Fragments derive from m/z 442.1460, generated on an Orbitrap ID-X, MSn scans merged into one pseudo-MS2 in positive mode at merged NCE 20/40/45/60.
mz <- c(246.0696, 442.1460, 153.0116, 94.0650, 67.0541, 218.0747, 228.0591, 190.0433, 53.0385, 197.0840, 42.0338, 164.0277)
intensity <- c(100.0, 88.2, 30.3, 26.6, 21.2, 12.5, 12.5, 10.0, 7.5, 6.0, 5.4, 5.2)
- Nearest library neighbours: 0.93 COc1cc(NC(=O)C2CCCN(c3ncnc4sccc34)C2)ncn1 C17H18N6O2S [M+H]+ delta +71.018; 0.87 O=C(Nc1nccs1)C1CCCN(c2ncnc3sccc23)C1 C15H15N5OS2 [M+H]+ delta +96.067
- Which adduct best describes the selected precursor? [M+H]+
- what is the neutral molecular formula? C22H24ClN5OS
- Fragment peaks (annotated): 246.0696 C12H12N3OS+; 228.0591 C12H10N3S+; 218.0747 C11H12N3S+; 94.0650 C6H8N+; 67.0541 C5H7+
- SMILES: O=C(C1CCCN(c2nc3cccnc3s2)C1)N1CCN(c2cccc(Cl)c2)CC1
- Identify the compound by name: 1-(3-CHLOROPHENYL)-4-(1-{[1,3]THIAZOLO[5,4-B]PYRIDIN-2-YL}PIPERIDINE-3-CARBONYL)PIPERAZINE
